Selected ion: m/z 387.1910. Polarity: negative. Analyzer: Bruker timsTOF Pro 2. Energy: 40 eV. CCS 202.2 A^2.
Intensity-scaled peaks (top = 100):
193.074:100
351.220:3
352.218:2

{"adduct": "[M+Cl]-", "neutral_mass": "352.2223", "formula": "C16H28N6O3", "smiles": "COCCN1CCN(C(=O)NCc2nnc(C3CCCO3)[nH]2)CC1C", "name": "4-(2-methoxyethyl)-3-methyl-N-{[5-(oxolan-2-yl)-4H-1,2,4-triazol-3-yl]methyl}piperazine-1-carboxamide"}
